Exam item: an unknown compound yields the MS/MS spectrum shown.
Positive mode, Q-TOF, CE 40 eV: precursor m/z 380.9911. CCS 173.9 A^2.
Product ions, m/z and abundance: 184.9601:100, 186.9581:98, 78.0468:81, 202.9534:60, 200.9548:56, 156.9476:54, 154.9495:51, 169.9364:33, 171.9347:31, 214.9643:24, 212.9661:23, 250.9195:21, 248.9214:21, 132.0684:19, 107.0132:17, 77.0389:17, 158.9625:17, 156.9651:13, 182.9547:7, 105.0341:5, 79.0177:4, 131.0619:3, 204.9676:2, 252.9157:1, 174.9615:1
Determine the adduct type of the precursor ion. [M+H]+
Empirical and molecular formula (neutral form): C15H13BrN2O3S
SMILES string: COc1cc(S(=O)(=O)n2c(C)nc3ccccc32)ccc1Br
Identity: 1-(4-bromo-3-methoxybenzenesulfonyl)-2-methyl-1H-1,3-benzodiazole
